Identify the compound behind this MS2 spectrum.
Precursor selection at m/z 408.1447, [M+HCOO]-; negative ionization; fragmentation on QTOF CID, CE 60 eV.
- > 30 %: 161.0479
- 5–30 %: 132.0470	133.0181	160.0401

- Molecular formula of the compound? C22H21NO4
- Connectivity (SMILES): O=C1CCc2cc(OCC(O)COc3ccc4ccccc4c3)ccc2N1
